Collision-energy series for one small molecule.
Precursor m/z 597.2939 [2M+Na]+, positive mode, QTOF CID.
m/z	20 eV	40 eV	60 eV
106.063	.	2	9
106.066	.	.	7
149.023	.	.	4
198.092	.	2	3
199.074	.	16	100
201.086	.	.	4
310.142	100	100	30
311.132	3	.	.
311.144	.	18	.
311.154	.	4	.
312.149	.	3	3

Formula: C17H21NO3
Smiles: O=C(Cc1cccc(C2CC2)c1)NC1(C(=O)O)CCCC1
